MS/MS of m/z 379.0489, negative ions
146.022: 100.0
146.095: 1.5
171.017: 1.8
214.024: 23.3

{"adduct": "[M-H]-", "candidate_formulas": "C16H11F3N4O2S (+1.8 ppm), C12H13N8O3PS (-1.9 ppm), C16H9ClN8O2 (+6.5 ppm), C19H13F4O2P (-7.2 ppm), C12H15Cl2F5N4 (-8.5 ppm); 191 CHNOPSFCl formulas within 10 ppm", "formula": "C16H11F3N4O2S", "fragments": "146.022 C6H3F3N-", "smiles": "COc1ccc(-c2nsc(NC(=O)c3cccnc3C(F)(F)F)n2)cc1", "instrument": "Bruker timsTOF Pro 2", "collision_energy": "60 eV", "ccs": "186.4"}
